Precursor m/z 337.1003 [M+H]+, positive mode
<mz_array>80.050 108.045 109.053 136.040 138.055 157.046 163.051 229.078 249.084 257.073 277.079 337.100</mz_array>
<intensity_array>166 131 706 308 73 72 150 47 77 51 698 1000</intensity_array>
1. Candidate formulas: C17H18FO4P (+1.0 ppm), C16H14F2N2O4 (+2.6 ppm), C10H17ClN6O5 (-5.6 ppm), C11H23ClF2N2OS2 (+6.5 ppm), C14H22ClFN2S2 (+9.9 ppm); 95 CHNOPSFCl formulas within 10 ppm
2. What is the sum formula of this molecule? C16H14F2N2O4
3. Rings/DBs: 10
4. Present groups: ester; amide; methoxy; benzene ring; pyridine; aryl fluoride
5. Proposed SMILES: c1cc(F)c(C(NC(=O)c2ccn(C)c(=O)c2)C(=O)OC)cc1F
6. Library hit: methyl 2-(2,5-difluorophenyl)-2-[(1-methyl-2-oxo-1,2-dihydropyridin-4-yl)formamido]acetate
7. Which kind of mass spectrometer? Bruker timsTOF Pro 2
8. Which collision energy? 20/40/60 eV combined
9. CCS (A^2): 181.8
